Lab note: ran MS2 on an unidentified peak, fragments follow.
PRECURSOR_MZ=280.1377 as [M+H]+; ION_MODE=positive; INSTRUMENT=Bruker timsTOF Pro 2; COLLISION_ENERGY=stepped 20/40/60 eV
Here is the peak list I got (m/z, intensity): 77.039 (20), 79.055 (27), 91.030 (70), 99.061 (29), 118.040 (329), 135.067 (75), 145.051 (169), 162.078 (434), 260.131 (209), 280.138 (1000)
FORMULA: C13H15F2N5
SMILES: Nc1ccc2c(NC3CCC(F)(F)CC3)ncnc2n1
NAME: N4-(4,4-difluorocyclohexyl)pyrido[2,3-d]pyrimidine-4,7-diamine
